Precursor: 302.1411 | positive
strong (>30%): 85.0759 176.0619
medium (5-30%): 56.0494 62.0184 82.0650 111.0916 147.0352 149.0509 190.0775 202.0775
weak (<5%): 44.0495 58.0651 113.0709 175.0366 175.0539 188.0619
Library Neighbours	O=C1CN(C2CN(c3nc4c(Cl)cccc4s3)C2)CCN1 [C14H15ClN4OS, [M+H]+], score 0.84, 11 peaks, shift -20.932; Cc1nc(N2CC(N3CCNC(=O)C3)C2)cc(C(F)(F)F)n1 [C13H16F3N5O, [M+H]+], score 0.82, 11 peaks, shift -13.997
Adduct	[M+H]+
Candidate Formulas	C15H16FN5O (-0.2 ppm), C7H18ClF2N9 (-1.2 ppm), C12H25F2NOS2 (-2.5 ppm); 15 CHNOPSFCl formulas within 5 ppm
Formula	C15H16FN5O
Fragments	202.0775 C11H9FN3+; 176.0619 C9H7FN3+; 149.0509 C8H6FN2+; 147.0352 C8H4FN2+; 111.0916 C6H11N2+; 85.0759 C4H9N2+; 82.0650 C5H8N+; 56.0494 C3H6N+
Smiles	O=C1CN(C2CN(c3ncnc4ccc(F)cc34)C2)CCN1
Instrument	Orbitrap ID-X
Collision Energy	60% (normalized)
